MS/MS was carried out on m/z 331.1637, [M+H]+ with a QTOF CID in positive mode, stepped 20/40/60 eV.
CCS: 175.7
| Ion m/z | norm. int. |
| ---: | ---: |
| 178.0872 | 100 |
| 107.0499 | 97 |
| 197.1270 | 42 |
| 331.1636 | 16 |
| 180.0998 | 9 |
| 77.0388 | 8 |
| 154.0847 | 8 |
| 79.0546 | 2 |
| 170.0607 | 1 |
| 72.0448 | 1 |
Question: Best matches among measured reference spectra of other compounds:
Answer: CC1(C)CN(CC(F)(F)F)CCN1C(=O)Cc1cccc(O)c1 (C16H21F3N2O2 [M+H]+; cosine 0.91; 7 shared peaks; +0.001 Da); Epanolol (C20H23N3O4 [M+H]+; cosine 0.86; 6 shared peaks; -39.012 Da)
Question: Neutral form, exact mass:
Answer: 330.1555
Question: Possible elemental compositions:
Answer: C10H26N4O6S (-2.7 ppm), C16H21F3N2O2 (+2.8 ppm), C11H22ClF3N6 (+5.4 ppm), C18H28ClFS (-6.1 ppm), C21H21F3 (-9.4 ppm); 45 CHNOPSFCl formulas within 10 ppm
Question: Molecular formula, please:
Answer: C16H21F3N2O2
Question: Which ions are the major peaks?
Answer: 197.1270 C8H16F3N2+; 180.0998 C8H13F3N+; 178.0872 C10H12NO2+; 154.0847 C6H11F3N+; 77.0388 C6H5+
Question: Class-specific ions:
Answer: 77.0388 = phenyl
Question: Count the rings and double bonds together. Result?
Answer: 6
Question: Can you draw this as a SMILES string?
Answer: N1(C(=O)Cc2ccc(O)cc2)CCN(CC(F)(F)F)CC1(C)C
